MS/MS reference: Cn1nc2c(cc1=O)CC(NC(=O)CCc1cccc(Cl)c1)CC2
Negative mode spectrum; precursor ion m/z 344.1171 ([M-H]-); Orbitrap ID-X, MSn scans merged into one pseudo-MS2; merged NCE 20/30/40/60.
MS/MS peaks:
masses: [41.998, 70.030, 146.061, 161.071, 164.027, 165.011, 182.037, 344.116]
heights: [78, 2, 9, 5, 2, 8, 100, 20]
annotation: ["CNO-", "C3H4NO-", "C9H8NO-", null, "C9H7ClN-", "C9H6ClO-", "C9H9ClNO-", "C18H19ClN3O2-"]
